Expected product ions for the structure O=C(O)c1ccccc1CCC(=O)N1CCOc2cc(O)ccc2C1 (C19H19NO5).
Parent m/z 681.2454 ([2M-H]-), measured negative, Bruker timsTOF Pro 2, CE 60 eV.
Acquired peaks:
340.119 105 C19H18NO5-
218.082 145 C12H12NO3-
174.093 63 C11H12NO-
131.050 21 C9H7O-
121.030 999 C7H5O2-
CCS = 242.9
